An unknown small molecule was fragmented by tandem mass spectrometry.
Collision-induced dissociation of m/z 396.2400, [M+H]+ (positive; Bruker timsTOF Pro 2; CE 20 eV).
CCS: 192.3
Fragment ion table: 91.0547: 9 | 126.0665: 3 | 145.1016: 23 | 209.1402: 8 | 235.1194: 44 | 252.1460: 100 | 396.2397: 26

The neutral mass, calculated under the [M+H]+ assumption, is 396.2400 - 1.0073 = 395.2327 Da.
formula_candidates=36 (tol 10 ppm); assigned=C22H29N5O2; error=+1.5 ppm; rdbe=11
Annotated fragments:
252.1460 C11H18N5O2+, loss of C11H12
235.1194 C11H15N4O2+, loss of C11H15N
209.1402 C10H17N4O+, loss of C12H13NO
145.1016 C11H13+, loss of C11H17N5O2
91.0547 C7H7+, loss of C15H23N5O2; benzyl/tropylium
Taken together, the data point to COc1ccnc(NC2CCN(C(=O)NC(c3ccccc3)C3CCC3)CC2)n1 (C22H29N5O2).
Similar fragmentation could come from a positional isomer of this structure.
